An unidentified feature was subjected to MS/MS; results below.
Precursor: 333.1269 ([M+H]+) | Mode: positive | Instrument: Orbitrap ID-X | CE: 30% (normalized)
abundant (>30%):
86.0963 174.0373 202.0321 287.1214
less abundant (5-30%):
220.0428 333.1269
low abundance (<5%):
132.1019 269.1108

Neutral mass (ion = [M+H]+): 333.1269 - 1.0073 = 332.1196 Da.
Formula: C17H20N2O3S, +0.5 ppm, RDBE 9 (one of 37 candidates at 5 ppm).
Going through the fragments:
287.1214 C16H19N2OS+, loss of formic acid (or H2O + CO) (CH2O2)
220.0428 C11H10NO2S+, loss of C6H11NO
202.0321 C11H8NOS+, loss of C6H13NO2
174.0373 C10H8NS+, loss of C7H13NO3
132.1019 C6H14NO2+, loss of C11H7NOS
86.0963 C5H12N+, loss of C12H9NO3S; leucine/isoleucine immonium
Q: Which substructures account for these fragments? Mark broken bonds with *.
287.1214 *C(CC(C)C)NC(=O)Cc1csc(-c2ccccc2)n1
202.0321 *C(=O)Cc1csc(-c2ccccc2)n1
174.0373 *Cc1csc(-c2ccccc2)n1
132.1019 *NC(CC(C)C)C(=O)O
Assigned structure CC(C)CC(NC(=O)Cc1csc(-c2ccccc2)n1)C(=O)O; molecular formula C17H20N2O3S.
